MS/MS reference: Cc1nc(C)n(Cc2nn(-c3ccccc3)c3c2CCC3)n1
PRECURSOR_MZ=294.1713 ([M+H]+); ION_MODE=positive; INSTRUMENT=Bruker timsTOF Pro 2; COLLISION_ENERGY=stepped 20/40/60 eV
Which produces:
- high (30-100%): 197.108
- mid (5-30%): 77.038 117.058 156.081 294.172
- low (0-5%): 67.054 104.050 130.066 142.066 168.078 169.079 170.095 182.084
